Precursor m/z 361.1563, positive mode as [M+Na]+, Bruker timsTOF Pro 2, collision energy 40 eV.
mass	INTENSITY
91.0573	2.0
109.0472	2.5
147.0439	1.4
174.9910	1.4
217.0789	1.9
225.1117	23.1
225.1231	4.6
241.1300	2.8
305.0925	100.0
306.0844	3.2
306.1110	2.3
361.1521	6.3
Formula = C17H26N2O3S
Fragments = 305.0925 C13H18N2NaO3S+, 225.1117 C13H16NNaO+
Rdbe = 6
Smiles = c1ccc(C(=O)N2CCCCC2)cc1CS(=O)(=O)NC(C)(C)C
